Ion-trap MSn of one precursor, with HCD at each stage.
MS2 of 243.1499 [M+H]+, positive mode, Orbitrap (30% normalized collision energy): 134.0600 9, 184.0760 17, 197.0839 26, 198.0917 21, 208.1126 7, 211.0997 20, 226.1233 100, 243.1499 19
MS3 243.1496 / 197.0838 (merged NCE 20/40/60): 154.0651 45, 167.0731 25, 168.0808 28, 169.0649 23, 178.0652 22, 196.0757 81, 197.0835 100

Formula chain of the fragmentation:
C15H19N2O+, minus C2H8N gives C13H11NO+
Formula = C15H18N2O
Class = Quinolines and derivatives / Quinolones and derivatives
Smiles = CC=C1C2C=C(C)CC1(N)c1ccc(=O)[nH]c1C2
Name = Huperzine A
Reported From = Huperzia serrata, Phlegmariurus varius, Huperzia selago and 18 more
